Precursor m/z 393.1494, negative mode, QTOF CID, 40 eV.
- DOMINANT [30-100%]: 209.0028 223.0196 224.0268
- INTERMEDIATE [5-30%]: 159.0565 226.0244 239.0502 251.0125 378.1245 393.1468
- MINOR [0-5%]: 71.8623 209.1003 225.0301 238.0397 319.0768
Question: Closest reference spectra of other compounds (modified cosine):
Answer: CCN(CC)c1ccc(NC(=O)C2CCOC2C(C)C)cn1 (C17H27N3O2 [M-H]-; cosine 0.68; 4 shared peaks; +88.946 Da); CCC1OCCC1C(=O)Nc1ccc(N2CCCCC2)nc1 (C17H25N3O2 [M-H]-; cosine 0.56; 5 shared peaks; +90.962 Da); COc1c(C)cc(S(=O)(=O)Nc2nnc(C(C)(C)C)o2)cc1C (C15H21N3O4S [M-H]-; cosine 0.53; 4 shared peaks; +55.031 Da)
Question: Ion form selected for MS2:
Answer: [M-H]-
Question: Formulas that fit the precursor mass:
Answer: C19H26N2O5S (+1.1 ppm), C15H17F3N10 (-5.8 ppm), C21H24F2O5 (-6.4 ppm); 131 CHNOPSFCl formulas within 10 ppm
Question: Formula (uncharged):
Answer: C19H26N2O5S
Question: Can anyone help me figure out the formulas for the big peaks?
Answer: 378.1245 C18H22N2O5S-; 251.0125 C10H7N2O4S-; 159.0565 C9H7N2O-
Question: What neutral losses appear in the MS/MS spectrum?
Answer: CH3 (a methyl radical) to 378.1245
Question: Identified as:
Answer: 3-[(4-methanesulfonyl-3-methoxyphenyl)methyl]-5-(2,2,5,5-tetramethyloxolan-3-yl)-1,2,4-oxadiazole
Question: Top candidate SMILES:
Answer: COc1cc(Cc2noc(C3CC(C)(C)OC3(C)C)n2)ccc1S(C)(=O)=O
